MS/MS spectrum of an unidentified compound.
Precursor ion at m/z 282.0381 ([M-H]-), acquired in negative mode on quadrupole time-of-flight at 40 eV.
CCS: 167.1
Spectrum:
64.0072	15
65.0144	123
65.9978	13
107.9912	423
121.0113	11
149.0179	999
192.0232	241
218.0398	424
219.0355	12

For [M-H]- the neutral molecule weighs 282.0381 + 1.0073 = 283.0454.
Formula: C11H13N3O2S2, +1.6 ppm, RDBE 7 (one of 45 candidates at 10 ppm).
MS2 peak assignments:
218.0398 C10H8N3OS-, loss of CH4OS
192.0232 C8H6N3OS-, loss of C3H6OS
149.0179 C7H5N2S-, loss of C4H7NO2S
65.0144 C3HN2-, loss of C8H11NO2S2
Substructures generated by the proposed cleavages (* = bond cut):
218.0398 *CCNC(=O)c1cc(-c2cccs2)n[nH]1
192.0232 *NC(=O)c1cc(-c2cccs2)n[nH]1
149.0179 *c1cc(-c2cccs2)n[nH]1
65.0144 *c1cc(*)[nH]n1
Conclusion: N-(2-methanesulfinylethyl)-3-(thiophen-2-yl)-1H-pyrazole-5-carboxamide, C11H13N3O2S2, CS(=O)CCNC(=O)c1cc(-c2cccs2)n[nH]1.
